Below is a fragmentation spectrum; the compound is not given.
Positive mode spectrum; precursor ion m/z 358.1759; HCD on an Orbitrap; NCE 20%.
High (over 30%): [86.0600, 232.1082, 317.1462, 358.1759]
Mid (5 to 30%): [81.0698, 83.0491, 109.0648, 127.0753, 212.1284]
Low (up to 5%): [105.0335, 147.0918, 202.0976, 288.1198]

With [M+H]+ as the ion type, we get M = 358.1759 - 1.0073 = 357.1686.
Within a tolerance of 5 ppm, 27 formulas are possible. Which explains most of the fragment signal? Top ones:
C19H23N3O4 -0.7 ppm, 79%
C10H25FN7O4P -1.0 ppm, 78%
C13H24N7O3P +2.2 ppm, 79%
C12H23N9O2S -2.6 ppm, 79%
C12H20FN9O3 +3.7 ppm, 79%
Equal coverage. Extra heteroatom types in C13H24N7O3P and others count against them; C19H23N3O4 stands (-0.7 ppm, RDBE 10).
Given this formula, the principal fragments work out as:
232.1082 C12H14N3O2+, loss of C7H10O2
212.1284 C11H18NO3+, loss of C8H6N2O
127.0753 C7H11O2+, loss of C12H13N3O2
109.0648 C7H9O+, loss of C12H15N3O3
86.0600 C4H8NO+, loss of C15H16N2O3
83.0491 C5H7O+, loss of C14H17N3O3
81.0698 C6H9+, loss of C13H15N3O4
In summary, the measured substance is O=C(CCC1CCOC1)N1CCOCC1c1noc(-c2ccccc2)n1, of composition C19H23N3O4.
